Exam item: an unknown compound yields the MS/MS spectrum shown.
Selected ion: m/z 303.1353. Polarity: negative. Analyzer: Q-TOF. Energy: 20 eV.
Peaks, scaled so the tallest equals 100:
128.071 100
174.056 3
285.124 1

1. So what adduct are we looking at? [M-H]-
2. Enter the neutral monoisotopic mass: 304.1423
3. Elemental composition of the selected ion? C16H19N2O4-
4. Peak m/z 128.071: C6H10NO2-
5. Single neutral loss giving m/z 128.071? C10H9NO2
6. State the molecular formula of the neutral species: C16H20N2O4
7. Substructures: carboxylic acid, amide, benzene ring
8. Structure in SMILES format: CC(=O)Nc1ccc(CC(=O)N(C2CC2)C(C)C(=O)O)cc1
